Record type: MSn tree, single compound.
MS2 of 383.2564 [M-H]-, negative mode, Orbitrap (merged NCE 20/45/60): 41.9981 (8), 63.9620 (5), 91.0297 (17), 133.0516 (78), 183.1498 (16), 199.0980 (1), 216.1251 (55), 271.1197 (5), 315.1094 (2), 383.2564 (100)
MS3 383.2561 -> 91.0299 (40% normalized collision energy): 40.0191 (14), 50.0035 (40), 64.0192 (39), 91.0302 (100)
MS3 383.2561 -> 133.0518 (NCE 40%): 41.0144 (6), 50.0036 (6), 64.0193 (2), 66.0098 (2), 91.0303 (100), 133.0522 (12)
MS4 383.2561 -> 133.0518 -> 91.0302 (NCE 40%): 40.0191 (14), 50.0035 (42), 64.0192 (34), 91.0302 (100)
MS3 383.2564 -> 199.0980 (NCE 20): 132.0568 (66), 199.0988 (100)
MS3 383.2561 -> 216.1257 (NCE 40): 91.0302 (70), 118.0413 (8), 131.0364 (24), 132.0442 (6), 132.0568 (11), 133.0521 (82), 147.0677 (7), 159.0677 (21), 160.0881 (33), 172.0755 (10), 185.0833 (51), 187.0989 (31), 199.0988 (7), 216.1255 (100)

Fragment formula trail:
C21H31N6O- -(C15H26N2O)-> C6H5N4- -(CH2N2)-> C5H3N2-
C21H31N6O- -(C10H20N2O)-> C11H11N4-
C21H31N6O- -(C10H17NO)-> C11H14N5-
formula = C21H32N6O
smiles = CC(C)CN1CCCC(C(=O)NCC(Nc2ncnn3cccc23)C2CC2)C1
name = N-[2-cyclopropyl-2-({pyrrolo[2,1-f][1,2,4]triazin-4-yl}amino)ethyl]-1-(2-methylpropyl)piperidine-3-carboxamide
